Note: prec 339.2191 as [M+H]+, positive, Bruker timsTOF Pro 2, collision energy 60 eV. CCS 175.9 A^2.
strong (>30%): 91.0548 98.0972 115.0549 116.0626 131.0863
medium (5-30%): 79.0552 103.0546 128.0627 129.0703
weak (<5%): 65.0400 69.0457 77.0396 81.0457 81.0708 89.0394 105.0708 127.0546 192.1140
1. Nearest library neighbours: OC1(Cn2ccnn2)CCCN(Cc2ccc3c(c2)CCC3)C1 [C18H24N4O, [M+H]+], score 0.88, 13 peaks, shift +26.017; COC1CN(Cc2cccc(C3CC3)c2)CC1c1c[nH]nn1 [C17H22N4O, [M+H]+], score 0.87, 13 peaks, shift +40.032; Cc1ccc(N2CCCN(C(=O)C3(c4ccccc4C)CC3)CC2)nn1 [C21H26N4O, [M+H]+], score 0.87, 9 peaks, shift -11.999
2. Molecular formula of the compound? C20H26N4O
3. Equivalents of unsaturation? 10
4. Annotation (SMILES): O=C(NCc1ccc(C2CC2)cc1)N1CCC(Cn2cccn2)CC1
